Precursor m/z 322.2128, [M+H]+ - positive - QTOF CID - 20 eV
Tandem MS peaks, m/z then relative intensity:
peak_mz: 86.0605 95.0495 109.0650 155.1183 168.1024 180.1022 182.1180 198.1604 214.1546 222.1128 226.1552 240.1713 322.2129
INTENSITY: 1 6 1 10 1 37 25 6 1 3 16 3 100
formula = C17H27N3O3
smiles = C1CN(C)CCN1C(=O)CCN1CCOC(c2ccc(C)o2)C1
